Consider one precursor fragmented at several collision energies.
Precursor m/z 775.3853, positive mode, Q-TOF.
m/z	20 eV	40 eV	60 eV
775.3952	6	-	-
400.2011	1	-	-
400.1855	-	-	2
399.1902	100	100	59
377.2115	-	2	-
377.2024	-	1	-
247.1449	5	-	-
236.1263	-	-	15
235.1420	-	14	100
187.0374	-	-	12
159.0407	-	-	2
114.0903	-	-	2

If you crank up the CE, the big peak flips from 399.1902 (C20H28N2NaO5+) to 235.1420 (C11H20N2NaO2+).
{"adduct": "[2M+Na]+", "formula": "C20H28N2O5", "smiles": "COc1ccc(C(NC(=O)C2CCCN(C(=O)C(C)(C)C)C2)C(=O)O)cc1"}
